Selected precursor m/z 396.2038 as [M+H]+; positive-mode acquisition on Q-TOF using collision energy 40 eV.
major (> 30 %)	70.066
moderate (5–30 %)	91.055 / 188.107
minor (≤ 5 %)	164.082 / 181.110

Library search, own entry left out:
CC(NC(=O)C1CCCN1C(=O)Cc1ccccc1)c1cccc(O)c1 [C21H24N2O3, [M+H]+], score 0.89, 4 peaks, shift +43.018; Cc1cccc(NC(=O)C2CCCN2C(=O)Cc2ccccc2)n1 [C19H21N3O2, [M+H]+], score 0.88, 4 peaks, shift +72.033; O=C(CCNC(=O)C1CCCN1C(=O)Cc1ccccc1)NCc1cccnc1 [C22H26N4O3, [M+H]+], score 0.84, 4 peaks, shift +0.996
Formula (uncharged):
C21H25N5O3
For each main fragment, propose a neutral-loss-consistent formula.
188.107 C12H14NO+, 181.110 C8H13N4O+, 164.082 C8H10N3O+, 91.055 C7H7+, 70.066 C4H8N+
Which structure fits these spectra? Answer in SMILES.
Cn1cc(N2CCC(NC(=O)C3CCCN3C(=O)Cc3ccccc3)C2=O)cn1
